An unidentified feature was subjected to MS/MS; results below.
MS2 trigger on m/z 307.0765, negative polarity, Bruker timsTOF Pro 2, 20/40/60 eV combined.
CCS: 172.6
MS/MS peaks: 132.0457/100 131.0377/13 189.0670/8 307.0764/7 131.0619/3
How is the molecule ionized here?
[M-H]-
What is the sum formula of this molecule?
C14H16N2O4S
Present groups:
amide, sulfone, nitrile, benzene ring
Name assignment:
2-(4-cyano-2-methylphenoxy)-N-(1,1-dioxo-1lambda6-thiolan-3-yl)acetamide
Output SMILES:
Cc1cc(C#N)ccc1OCC(=O)NC1CCS(=O)(=O)C1
